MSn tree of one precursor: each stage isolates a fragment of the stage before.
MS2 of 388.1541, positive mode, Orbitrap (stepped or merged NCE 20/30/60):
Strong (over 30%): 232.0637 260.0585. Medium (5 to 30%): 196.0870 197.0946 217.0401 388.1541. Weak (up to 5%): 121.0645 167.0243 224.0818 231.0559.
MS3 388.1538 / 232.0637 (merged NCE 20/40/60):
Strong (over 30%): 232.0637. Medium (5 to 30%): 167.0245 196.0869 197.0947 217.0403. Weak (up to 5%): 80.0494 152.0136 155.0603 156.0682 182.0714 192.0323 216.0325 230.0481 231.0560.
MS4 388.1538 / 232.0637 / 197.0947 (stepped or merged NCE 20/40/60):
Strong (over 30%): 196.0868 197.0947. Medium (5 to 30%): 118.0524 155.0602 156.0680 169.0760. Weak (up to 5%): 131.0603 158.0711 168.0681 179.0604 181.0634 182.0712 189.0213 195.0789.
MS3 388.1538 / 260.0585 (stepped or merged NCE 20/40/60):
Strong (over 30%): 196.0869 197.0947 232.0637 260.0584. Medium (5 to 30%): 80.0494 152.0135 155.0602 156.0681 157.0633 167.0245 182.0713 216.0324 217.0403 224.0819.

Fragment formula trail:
C19H23ClN5O2+, minus C7H12N2O2 gives C12H11ClN3+, minus Cl gives C12H11N3+
C19H23ClN5O2+, minus C6H12N2O gives C13H11ClN3O+
Adduct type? [M+H]+. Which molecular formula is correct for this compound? C19H22ClN5O2. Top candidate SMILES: Cc1cc(C)nc(Nc2ccc(Cl)c(C(=O)N(C)C3CCN(C)C3=O)c2)n1.
